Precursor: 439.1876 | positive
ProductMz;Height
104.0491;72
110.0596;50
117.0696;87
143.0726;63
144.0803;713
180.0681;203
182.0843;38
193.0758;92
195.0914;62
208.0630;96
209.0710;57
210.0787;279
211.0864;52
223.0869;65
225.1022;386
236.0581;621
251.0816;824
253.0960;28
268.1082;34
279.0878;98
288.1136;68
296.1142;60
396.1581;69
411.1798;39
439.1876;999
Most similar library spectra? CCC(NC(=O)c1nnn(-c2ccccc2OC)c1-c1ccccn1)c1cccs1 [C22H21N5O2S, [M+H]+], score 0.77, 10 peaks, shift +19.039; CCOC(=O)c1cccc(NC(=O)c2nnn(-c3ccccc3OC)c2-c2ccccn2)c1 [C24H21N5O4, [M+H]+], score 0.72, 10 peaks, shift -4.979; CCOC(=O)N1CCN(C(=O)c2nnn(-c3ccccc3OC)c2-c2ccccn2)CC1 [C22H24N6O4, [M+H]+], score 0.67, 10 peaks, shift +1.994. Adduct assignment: [M+H]+. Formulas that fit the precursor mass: C17H32ClFN6S2 (+0.2 ppm), C25H22N6O2 (-0.2 ppm), C17H32ClN4O5P (+1.0 ppm); 98 CHNOPSFCl formulas within 5 ppm. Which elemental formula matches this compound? C25H22N6O2. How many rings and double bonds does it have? 18. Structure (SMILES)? C(Cc1c[nH]c2ccccc12)NC(=O)c1nnn(-c2ccccc2OC)c1-c1ccccn1. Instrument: Orbitrap ID-X. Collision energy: stepped or merged NCE 20/30/60.
